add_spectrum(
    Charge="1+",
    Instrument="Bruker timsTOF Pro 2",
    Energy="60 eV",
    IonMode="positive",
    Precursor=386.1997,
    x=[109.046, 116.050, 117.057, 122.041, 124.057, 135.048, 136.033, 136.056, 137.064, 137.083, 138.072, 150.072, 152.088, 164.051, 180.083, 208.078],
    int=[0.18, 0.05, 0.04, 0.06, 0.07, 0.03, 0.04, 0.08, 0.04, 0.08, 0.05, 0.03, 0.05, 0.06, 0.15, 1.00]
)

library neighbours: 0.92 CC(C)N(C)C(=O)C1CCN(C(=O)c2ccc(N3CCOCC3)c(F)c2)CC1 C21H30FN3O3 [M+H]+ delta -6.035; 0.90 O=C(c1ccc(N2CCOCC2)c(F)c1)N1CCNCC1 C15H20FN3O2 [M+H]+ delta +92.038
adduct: [M+H]+
neutral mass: 385.1914
formula: C20H24FN5O2
precursor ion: C20H25FN5O2+
fragments: 208.078 C11H11FNO2+; 180.083 C10H11FNO+; 164.051 C9H7FNO+; 152.088 C9H11FN+; 136.056 C8H7FN+; 124.057 C7H7FN+; 122.041 C7H5FN+; 109.046 C7H6F+
diagnostic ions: 109.046 = fluorobenzyl
smiles: O=C(NCc1nnc(C2CC2)n1C1CC1)c1ccc(N2CCOCC2)c(F)c1
name: N-[(4,5-dicyclopropyl-4H-1,2,4-triazol-3-yl)methyl]-3-fluoro-4-(morpholin-4-yl)benzamide
